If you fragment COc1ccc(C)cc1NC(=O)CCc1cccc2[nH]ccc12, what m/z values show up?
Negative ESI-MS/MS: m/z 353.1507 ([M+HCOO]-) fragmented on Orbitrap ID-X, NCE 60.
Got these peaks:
Major, over 30%: 44.998, 121.053, 170.060
Moderate, 5 to 30%: 122.060, 136.076
Minor, up to 5%: 41.003, 148.039, 184.076, 142.066
